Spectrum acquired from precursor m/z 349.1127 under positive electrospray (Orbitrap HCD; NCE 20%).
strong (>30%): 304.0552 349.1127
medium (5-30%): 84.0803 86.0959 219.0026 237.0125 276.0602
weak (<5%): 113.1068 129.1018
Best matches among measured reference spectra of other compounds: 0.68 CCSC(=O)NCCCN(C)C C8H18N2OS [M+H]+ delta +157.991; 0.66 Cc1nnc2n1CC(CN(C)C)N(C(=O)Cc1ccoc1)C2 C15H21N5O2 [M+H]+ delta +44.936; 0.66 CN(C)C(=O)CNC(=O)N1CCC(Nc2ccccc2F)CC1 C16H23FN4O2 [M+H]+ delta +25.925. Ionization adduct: [M+H]+. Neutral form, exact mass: 348.1056. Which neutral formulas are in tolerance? C16H17FN4O2S (-0.6 ppm), C14H20O10 (-0.6 ppm), C14H11F3N8 (-1.3 ppm), C19H22ClO2P (+2.4 ppm), C11H21FO11 (-3.9 ppm); 49 CHNOPSFCl formulas within 5 ppm. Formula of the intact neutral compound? C16H17FN4O2S. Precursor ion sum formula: C16H18FN4O2S+. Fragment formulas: 304.0552 C14H11FN3O2S+; 276.0602 C13H11FN3OS+; 219.0026 C10H4FN2OS+; 113.1068 C6H13N2+; 86.0959 C5H12N+; 84.0803 C5H10N+. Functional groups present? amide, tertiary amine, benzene ring, thiazole, aryl fluoride. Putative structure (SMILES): CN(C)CCCN(C(=O)c1ccno1)c1nc2ccc(F)cc2s1.
